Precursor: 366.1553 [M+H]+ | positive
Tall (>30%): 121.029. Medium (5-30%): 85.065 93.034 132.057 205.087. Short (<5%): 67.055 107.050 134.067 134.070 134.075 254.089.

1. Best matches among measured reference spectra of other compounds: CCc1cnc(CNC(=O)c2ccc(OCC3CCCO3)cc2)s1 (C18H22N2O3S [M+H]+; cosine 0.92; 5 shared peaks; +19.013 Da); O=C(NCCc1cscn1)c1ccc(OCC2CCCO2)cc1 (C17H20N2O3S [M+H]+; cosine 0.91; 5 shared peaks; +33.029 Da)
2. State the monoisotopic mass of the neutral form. 365.1488
3. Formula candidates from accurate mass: C19H27NO2S2 (-0.8 ppm), C19H19N5O3 (-2.1 ppm), C9H20ClF4N9 (+3.8 ppm), C14H22F3N5OS (-4.6 ppm), C13H27Cl2F2N3O2 (+8.7 ppm); 73 CHNOPSFCl formulas within 10 ppm
4. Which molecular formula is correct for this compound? C19H19N5O3
5. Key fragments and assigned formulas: 205.087 C12H13O3+, 121.029 C7H5O2+, 93.034 C6H5O+, 85.065 C5H9O+, 67.055 C5H7+
6. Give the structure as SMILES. O=C(Nc1ccc(-n2cnnn2)cc1)c1ccc(OCC2CCCO2)cc1
7. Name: 4-[(oxolan-2-yl)methoxy]-N-[4-(1H-1,2,3,4-tetrazol-1-yl)phenyl]benzamide
8. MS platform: Bruker timsTOF Pro 2
9. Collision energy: 40 eV
10. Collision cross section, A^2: 210.1
